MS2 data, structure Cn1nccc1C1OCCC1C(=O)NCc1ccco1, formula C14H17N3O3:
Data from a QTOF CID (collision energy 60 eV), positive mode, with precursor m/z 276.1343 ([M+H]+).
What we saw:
77.0387(0.03)
80.0500(0.08) (C5H6N+)
81.0347(1.00) (C5H5O+)
83.0612(0.29) (C4H7N2+)
93.0573(0.03) (C6H7N+)
94.0657(0.13) (C6H8N+)
95.0608(0.29) (C5H7N2+)
96.0456(0.04) (C5H6NO+)
106.0657(0.04) (C7H8N+)
107.0606(0.11) (C6H7N2+)
109.0766(0.04) (C6H9N2+)
111.0562(0.04) (C5H7N2O+)
121.0765(0.14) (C7H9N2+)
122.0842(0.06) (C7H10N2+)
123.0559(0.06) (C6H7N2O+)
151.0877(0.07) (C8H11N2O+)
Ion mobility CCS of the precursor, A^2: 165.5
